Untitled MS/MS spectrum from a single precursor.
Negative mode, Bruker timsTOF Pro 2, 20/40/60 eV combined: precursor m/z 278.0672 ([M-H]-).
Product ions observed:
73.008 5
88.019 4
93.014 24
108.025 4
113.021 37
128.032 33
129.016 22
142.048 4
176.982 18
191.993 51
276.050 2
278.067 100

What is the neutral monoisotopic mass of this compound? 279.0741
Ion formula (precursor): C11H14F2NO3S-
List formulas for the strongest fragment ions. 191.993 C6H4F2NO2S-, 176.982 C6H3F2O2S-, 113.021 C6H3F2-, 93.014 C6H2F-, 73.008 C6H-
Note: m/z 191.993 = C6H4F2NO2S-
To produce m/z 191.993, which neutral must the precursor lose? C5H10O
Elemental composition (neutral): C11H15F2NO3S
Double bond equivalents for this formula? 4
Functional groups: alcohol; sulfonamide; benzene ring; aryl fluoride
Compound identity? 3,5-difluoro-N-(2-hydroxypentyl)benzene-1-sulfonamide
Predicted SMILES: CCCC(O)CNS(=O)(=O)c1cc(F)cc(F)c1
